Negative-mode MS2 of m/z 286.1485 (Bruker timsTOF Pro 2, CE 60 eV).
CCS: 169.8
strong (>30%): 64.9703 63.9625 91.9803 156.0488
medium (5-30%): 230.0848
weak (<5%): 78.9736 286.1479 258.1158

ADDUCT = [M-H]-
FORMULA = C14H25NO3S
PRECURSOR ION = C14H24NO3S-
FRAGMENTS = 91.9803 CH2NO2S-, 64.9703 HO2S-, 63.9625 O2S-
SMILES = CC1OCCC1S(=O)(=O)NCC1(C2CCC2)CCC1
